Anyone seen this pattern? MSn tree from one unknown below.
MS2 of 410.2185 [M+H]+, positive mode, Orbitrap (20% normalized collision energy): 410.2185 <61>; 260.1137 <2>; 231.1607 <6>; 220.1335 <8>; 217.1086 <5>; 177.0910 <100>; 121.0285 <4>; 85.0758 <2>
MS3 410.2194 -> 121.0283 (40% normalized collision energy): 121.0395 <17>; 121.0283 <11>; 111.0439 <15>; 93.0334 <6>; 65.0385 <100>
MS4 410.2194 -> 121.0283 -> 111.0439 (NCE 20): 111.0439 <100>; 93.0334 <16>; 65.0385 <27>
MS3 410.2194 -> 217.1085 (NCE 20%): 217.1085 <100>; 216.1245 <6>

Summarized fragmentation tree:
C22H28N5O3+ -(C15H23N5O)-> C7H5O2+
C22H28N5O3+ -(C11H15NO2)-> C11H13N4O+
Formula: C22H27N5O3
Smiles: CCCCOc1ccc(C(=O)NCCn2nc(-n3nc(C)cc3C)ccc2=O)cc1
